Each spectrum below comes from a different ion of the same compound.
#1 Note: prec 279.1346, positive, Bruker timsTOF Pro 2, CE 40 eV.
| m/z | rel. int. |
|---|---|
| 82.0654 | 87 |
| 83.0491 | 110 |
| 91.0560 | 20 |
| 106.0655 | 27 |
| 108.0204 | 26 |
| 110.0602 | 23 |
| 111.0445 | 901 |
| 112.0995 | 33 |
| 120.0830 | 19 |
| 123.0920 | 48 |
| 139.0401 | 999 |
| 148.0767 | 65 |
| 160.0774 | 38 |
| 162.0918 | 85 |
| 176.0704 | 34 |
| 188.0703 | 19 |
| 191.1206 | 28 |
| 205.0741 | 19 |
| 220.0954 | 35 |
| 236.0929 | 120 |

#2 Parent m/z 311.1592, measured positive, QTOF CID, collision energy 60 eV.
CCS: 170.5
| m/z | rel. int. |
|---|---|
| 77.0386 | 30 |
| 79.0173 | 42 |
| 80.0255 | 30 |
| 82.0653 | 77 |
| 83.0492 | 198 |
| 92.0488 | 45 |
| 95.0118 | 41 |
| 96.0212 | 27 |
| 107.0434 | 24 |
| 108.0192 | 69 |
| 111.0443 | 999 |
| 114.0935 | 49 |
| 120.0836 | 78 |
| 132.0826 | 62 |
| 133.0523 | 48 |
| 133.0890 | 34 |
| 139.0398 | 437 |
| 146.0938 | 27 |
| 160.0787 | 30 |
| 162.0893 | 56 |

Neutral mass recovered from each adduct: 310.1535 from 279.1346 as [M+H-CH3OH]+, 310.1519 from 311.1592 as [M+H]+.
Give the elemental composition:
C15H22N2O5
MS2 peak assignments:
from the [M+H-CH3OH]+ precursor, 236.0929 C12H14NO4+; 139.0401 C7H7O3+; 111.0445 C6H7O2+; 83.0491 C5H7O+; 82.0654 C5H8N+
Elucidated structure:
CNC(=O)C1(COC)CCCN1C(=O)c1ccc(COC)o1
